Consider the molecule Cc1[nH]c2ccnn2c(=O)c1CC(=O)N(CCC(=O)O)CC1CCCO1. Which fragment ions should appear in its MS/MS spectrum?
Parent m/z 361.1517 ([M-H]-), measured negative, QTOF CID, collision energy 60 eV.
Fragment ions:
90.0342 = 0.05 <C6H4N->; 106.0403 = 0.06 <C5H4N3->; 106.0659 = 0.03 <C7H8N->; 108.0197 = 0.03; 131.0381 = 0.08; 132.0453 = 0.16 <C8H6NO->; 132.0568 = 0.07 <C7H6N3->; 160.0515 = 1.00 <C8H6N3O->; 162.0670 = 0.06 <C8H8N3O->; 172.0986 = 0.02 <C8H14NO3->; 187.0388 = 0.02; 188.0463 = 0.25 <C9H6N3O2->
Collision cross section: 181.2
